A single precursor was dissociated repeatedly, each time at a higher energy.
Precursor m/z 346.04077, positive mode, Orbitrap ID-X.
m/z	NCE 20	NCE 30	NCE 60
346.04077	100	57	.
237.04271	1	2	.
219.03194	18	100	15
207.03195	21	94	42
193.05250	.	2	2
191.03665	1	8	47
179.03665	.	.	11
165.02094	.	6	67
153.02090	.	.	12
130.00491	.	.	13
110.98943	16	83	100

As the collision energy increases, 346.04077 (C16H13ClN3O2S+) gives way to 110.98943 (C5H3OS+) as the dominant ion.
- Ionized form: [M+H]+
- Empirical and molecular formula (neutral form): C16H12ClN3O2S
- Write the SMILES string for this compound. O=C(c1ccsc1)N1CCc2nc3ccc(Cl)cn3c(=O)c2C1
